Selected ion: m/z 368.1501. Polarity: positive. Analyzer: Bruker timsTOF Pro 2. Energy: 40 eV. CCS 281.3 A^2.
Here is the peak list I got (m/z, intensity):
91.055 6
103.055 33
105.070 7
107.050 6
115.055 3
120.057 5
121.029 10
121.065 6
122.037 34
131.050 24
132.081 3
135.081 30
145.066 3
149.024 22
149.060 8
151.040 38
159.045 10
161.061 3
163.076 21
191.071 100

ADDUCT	[M+H]+
NEUTRAL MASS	367.1420
PRECURSOR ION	C21H22NO5+
FRAGMENTS	191.071 C11H11O3+; 151.040 C8H7O3+; 122.037 C7H6O2+
FORMULA	C21H21NO5
RDBE	12
GROUPS	carboxylic acid; amide; methoxy; benzene ring
SMILES	c1cc(OCC=C)c(OC)cc1C(=O)NC1(C(=O)O)Cc2ccccc2C1
